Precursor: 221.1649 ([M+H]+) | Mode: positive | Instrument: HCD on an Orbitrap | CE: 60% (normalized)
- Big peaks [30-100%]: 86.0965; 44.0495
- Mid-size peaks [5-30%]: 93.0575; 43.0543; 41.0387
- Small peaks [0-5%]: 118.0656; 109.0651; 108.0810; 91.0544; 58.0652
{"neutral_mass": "220.1576", "precursor_ion": "C13H21N2O+", "formula": "C13H20N2O", "name": "prilocaine", "smiles": "CCCNC(C)C(=O)Nc1ccccc1C"}
